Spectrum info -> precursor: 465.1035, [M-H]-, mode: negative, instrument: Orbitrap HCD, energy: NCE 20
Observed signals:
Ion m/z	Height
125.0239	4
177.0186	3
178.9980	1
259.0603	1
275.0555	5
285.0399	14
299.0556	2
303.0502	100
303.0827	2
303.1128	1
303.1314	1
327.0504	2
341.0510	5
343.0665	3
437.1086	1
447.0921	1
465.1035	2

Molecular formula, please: C21H22O12
Assigned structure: OC1C(Oc2cc(O)c3c(c2)OC(c2ccc(O)c(O)c2)C(O)C3=O)OC(CO)C(O)C1O
What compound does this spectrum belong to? Taxifolin 7-glucoside
